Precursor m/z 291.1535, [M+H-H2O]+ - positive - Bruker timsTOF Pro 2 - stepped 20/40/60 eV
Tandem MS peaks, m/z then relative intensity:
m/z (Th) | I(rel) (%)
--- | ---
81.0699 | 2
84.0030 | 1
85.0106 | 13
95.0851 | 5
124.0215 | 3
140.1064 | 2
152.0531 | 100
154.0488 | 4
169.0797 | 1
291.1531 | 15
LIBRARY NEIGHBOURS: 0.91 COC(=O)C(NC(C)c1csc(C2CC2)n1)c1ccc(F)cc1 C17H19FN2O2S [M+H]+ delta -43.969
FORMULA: C16H24N2O2S
FRAGMENTS: 152.0531 C8H10NS+; 95.0851 C7H11+
SMILES: CC(NC(=O)CC1(O)CCCCC1)c1csc(C2CC2)n1
